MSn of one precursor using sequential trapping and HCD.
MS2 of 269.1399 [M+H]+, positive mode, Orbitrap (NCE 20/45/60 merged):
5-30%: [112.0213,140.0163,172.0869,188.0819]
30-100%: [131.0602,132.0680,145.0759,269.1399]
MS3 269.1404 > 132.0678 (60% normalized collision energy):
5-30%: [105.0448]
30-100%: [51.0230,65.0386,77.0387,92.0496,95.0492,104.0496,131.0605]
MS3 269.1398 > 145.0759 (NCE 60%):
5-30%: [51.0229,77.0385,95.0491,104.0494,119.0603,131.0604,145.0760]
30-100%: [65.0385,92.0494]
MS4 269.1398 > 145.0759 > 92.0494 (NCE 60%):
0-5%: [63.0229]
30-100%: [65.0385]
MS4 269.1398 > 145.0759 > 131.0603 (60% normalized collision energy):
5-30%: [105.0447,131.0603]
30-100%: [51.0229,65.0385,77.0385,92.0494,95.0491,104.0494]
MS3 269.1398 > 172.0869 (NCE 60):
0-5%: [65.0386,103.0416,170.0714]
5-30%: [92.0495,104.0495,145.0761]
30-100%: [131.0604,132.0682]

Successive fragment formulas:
C15H17N4O+ -(C7H9N2O)-> C8H8N2+
C15H17N4O+ -(C6H8N2O)-> C9H9N2+ -(C3H3N)-> C6H6N+
C15H17N4O+ -(C6H8N2O)-> C9H9N2+ -(CH2)-> C8H7N2+
1. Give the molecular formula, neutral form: C15H16N4O
2. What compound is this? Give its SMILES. Cc1nc2ccccc2n1Cc1noc(C2(C)CC2)n1
